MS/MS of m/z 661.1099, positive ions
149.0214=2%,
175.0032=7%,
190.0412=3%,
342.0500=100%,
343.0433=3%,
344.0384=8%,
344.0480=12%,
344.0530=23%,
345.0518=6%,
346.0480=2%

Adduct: [2M+Na]+
Neutral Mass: 319.0611
Formula: C16H14ClNO4
Smiles: O=C(O)Cc1occc1C(=O)NC1(c2ccccc2Cl)CC1
Instrument: Bruker timsTOF Pro 2
Collision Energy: 40 eV
Ccs: 237.5
